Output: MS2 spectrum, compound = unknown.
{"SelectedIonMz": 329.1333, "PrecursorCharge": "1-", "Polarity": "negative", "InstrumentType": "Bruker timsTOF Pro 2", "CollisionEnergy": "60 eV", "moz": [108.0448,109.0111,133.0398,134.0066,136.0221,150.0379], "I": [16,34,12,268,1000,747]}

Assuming [M-H]-, subtracting the adduct gives 329.1333 + 1.0073 = 330.1406 Da for the neutral.
Accurate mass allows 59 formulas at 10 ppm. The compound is C18H22N2O2S (+1.1 ppm, 9 rings plus double bonds).
Breaking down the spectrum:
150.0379 C8H8NS-, loss of C10H13NO2
109.0111 C6H5S-, loss of C12H16N2O2
Structural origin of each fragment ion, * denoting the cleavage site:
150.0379 *NC(C)c1ccc(S*)cc1
109.0111 *Sc1ccc(*)cc1
Taken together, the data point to Cc1ccc(C(=O)NC(C)c2ccc(SC(C)C)cc2)c(=O)[nH]1 (C18H22N2O2S).
